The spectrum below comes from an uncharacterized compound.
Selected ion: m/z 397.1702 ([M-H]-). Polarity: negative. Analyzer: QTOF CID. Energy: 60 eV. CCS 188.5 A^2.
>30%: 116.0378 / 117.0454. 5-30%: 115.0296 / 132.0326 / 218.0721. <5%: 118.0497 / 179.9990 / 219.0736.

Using [M-H]-, the arithmetic 397.1702 + 1.0073 gives 398.1775 Da for M.
The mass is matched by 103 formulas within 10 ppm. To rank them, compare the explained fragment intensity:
C21H26N4O2S -0.4 ppm, 99%
C23H27ClN2O2 +3.4 ppm, 96%
C22H27N2O3P +3.9 ppm, 96%
C12H28FN8O2PS -0.7 ppm, 92%
C21H23F5N2 -1.7 ppm, 92%
Selected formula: C21H26N4O2S (error -0.4 ppm, RDBE 11).
MS2 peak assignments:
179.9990 C7H4N2O2S-, loss of C14H21N2
117.0454 C7H5N2-, loss of C14H20N2O2S
116.0378 C7H4N2-, loss of C14H21N2O2S
115.0296 C7H3N2-, loss of C14H22N2O2S
Q: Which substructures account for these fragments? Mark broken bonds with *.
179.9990 *S(=O)(=O)c1c[nH]c2ncccc12
117.0454 *c1c[nH]c2ncccc12
116.0378 *c1c[nH]c2ncccc12
115.0296 *c1c[nH]c2ncccc12
The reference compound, CN(Cc1ccccc1NS(=O)(=O)c1c[nH]c2ncccc12)C1CCCCC1, has the formula C21H26N4O2S.
